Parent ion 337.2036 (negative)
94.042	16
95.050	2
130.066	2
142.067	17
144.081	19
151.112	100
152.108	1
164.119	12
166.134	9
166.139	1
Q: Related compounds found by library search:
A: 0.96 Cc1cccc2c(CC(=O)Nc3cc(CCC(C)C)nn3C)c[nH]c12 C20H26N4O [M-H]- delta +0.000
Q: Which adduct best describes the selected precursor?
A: [M-H]-
Q: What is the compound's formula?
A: C20H26N4O
Q: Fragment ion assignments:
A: 144.081 C10H10N-, 142.067 C10H8N-, 94.042 C4H4N3-
Q: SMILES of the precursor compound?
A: Cc1ccc2c(CC(=O)Nc3cc(CCC(C)C)nn3C)c[nH]c2c1
Q: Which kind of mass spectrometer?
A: Bruker timsTOF Pro 2
Q: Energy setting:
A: 60 eV
Q: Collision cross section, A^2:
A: 193.1
